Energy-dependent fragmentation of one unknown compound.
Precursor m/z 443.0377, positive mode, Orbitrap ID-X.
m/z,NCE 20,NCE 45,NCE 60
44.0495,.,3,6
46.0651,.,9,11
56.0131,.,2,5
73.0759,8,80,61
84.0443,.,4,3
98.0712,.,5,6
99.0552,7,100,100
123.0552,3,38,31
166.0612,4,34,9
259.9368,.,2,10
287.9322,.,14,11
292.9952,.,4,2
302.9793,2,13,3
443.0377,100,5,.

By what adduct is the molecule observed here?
[M+H]+
Which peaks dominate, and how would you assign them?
166.0612 C7H8N3O2+, 123.0552 C6H7N2O+, 73.0759 C3H9N2+, 46.0651 C2H8N+
Top-ranked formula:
C16H16FIN4O2
Give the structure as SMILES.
Fc1cc(I)ccc1-n1c(N=CN(C)C)cc(=O)n(C2CC2)c1=O
